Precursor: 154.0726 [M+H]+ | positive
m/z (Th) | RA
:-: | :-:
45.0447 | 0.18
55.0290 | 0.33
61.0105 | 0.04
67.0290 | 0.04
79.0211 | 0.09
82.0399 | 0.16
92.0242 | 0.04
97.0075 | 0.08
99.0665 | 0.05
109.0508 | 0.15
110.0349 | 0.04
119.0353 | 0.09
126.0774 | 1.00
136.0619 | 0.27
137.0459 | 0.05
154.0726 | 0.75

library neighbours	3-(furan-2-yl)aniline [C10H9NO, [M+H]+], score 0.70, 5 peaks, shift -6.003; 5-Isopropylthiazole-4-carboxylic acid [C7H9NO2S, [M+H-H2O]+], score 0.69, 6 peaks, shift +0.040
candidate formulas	C5H7N5O (+1.7 ppm)
formula	C5H7N5O
fragments	136.0619 C5H6N5+, 126.0774 C4H8N5+, 109.0508 C4H5N4+
rdbe	5
class	Organoheterocyclic compounds > Diazines > Pyrimidines and pyrimidine derivatives
smiles	Nc1ncnc(N)c1NC=O
name	FAPy-adenine
instrument	Orbitrap ID-X
collision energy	NCE 20/30/60 merged
